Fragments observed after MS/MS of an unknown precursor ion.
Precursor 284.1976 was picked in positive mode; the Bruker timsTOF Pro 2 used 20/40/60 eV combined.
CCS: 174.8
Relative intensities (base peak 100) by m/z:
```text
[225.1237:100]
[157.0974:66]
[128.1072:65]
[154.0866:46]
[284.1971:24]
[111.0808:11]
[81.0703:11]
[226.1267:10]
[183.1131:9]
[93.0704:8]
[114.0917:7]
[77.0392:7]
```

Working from [M+H]+: M = 284.1976 - 1.0073 = 283.1903 Da.
Candidate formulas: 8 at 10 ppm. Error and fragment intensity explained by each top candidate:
C14H25N3O3 +2.6 ppm, 97%
C9H26ClN7O +5.6 ppm, 32%
C8H26N7O2P +6.2 ppm, 53%
We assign C14H25N3O3, which fits the MS/MS peaks best (+2.6 ppm; RDBE = 4).
Working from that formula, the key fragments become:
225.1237 C11H17N2O3+, loss of C3H9N
183.1131 C9H15N2O2+, loss of C5H11NO
157.0974 C7H13N2O2+, loss of C7H13NO
154.0866 C8H12NO2+, loss of C6H14N2O
128.1072 C7H14NO+, loss of C7H12N2O2
114.0917 C6H12NO+, loss of C8H14N2O2
111.0808 C7H11O+, loss of C7H15N3O2
93.0704 C7H9+, loss of C7H17N3O3
81.0703 C6H9+, loss of C8H17N3O3
With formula C14H25N3O3, the structure that explains the spectrum is CCCNC(=O)CCNC(=O)N1CCC2(CCOC2)C1.
